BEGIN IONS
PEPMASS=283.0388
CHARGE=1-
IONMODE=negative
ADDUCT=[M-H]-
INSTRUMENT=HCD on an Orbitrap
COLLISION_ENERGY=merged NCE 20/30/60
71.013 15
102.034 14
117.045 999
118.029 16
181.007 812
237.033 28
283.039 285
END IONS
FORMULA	C11H12N2O5S
FRAGMENTS	181.007 C7H5N2O2S-
RDBE	7
SMILES	N#Cc1ccc(S(=O)(=O)NCCC(O)C(=O)O)cc1
NAME	(2S)-4-(4-cyanobenzenesulfonamido)-2-hydroxybutanoic acid
